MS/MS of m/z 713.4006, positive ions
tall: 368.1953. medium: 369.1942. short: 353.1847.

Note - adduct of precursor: [2M+Na]+. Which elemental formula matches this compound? C19H27N3O3. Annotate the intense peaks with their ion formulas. 368.1953 C19H27N3NaO3+. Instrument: Bruker timsTOF Pro 2. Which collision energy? 40 eV. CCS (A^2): 252.7.
